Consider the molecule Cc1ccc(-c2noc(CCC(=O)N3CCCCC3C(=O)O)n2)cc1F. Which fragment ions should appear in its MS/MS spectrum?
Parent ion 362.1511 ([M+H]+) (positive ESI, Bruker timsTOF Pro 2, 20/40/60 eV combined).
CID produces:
mz  int  label
233.0730  100  C12H10FN2O2+
205.0780  78  C11H10FN2O+
212.0923  74
84.0813  58  C5H10N+
316.1464  33  C17H19FN3O2+
151.0673  32  C8H8FN2+
344.1419  30  C18H19FN3O3+
130.0867  27  C6H12NO2+
162.0716  25
362.1523  24  C18H21FN3O4+
138.0920  13
109.0452  13  C7H6F+
184.0972  7  C9H14NO3+
128.0710  5  C6H10NO2+
188.0507  5  C11H7FNO+
166.0872  5
Collision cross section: 185.4
